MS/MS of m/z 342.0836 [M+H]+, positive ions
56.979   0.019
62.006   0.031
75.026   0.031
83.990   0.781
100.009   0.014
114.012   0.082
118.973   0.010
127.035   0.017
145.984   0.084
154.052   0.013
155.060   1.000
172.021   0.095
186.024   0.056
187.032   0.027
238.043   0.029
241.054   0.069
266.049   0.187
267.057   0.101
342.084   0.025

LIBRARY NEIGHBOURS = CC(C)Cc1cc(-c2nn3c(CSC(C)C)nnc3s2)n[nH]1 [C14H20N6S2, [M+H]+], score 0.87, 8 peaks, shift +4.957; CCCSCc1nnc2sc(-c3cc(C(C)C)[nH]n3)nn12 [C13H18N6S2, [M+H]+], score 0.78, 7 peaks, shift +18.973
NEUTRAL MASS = 341.0769
FORMULA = C16H15N5S2
FRAGMENTS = 267.057 C13H9N5S+, 266.049 C13H8N5S+, 75.026 C3H7S+
SMILES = C(C)(C)SCc1nnc2sc(-c3cccc4cccnc34)nn12
INSTRUMENT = Orbitrap ID-X
COLLISION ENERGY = 45% (normalized)
